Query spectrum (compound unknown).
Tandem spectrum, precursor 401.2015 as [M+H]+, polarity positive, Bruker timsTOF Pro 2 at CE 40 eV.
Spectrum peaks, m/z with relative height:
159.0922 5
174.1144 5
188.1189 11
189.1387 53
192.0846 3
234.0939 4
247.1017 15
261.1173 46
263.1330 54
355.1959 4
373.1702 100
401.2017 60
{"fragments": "373.1702 C19H25N4O2S+, 263.1330 C13H19N4S+, 261.1173 C13H17N4S+", "formula": "C21H28N4O2S", "groups": "lactone; aniline nitrogen; thioether; benzene ring", "smiles": "CCN(CC)c1ccc(-c2nnc(SCC3CC4(CCC4)C(=O)O3)n2C)cc1"}
